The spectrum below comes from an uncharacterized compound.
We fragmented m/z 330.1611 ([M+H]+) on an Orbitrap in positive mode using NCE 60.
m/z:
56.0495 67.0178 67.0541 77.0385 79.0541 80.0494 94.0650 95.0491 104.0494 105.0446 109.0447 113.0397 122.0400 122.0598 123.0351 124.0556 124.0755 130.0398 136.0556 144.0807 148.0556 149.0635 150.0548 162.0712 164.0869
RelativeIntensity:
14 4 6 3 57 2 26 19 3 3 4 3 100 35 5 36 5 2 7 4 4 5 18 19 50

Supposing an [M+H]+ ion, M works out to 330.1611 - 1.0073 = 329.1538 Da.
Mass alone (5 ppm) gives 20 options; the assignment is C18H20FN3O2, error -0.4 ppm, RDBE 10.
Top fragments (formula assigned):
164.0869 C10H11FN+, loss of C8H10N2O2
162.0712 C10H9FN+, loss of C8H12N2O2
124.0556 C7H7FN+, loss of C11H14N2O2
122.0598 C7H8NO+, loss of C11H13FN2O
122.0400 C7H5FN+, loss of C11H16N2O2
94.0650 C6H8N+, loss of C12H13FN2O2
79.0541 C6H7+, loss of C12H14FN3O2
ID: CCc1cc(C(=O)NC2CCN(c3ccccc3F)C2)cc(=O)[nH]1  FORMULA: C18H20FN3O2
